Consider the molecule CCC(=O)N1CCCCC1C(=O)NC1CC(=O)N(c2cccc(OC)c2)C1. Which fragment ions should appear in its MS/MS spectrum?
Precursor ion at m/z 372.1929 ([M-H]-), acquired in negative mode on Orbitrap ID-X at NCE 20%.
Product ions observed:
127.0872:8 165.1028:21 166.0868:6 183.1133:15 188.0711:14 199.1086:4 316.1664:100 372.1927:82
